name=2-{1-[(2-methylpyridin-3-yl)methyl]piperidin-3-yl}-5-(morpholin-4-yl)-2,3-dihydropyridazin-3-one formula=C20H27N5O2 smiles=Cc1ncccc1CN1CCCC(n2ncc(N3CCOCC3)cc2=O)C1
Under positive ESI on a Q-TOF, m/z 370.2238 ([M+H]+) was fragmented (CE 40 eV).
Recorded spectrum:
{"mz_values": [82.0665,84.0820,106.0660,108.0818,182.0932,189.1394,263.1508,265.1666], "intensity_values": [0.02,0.09,0.71,0.05,0.11,1.00,0.06,0.03], "label": ["C5H8N+","C5H10N+","C7H8N+","C7H10N+","C8H12N3O2+","C12H17N2+","C13H19N4O2+","C13H21N4O2+"]}
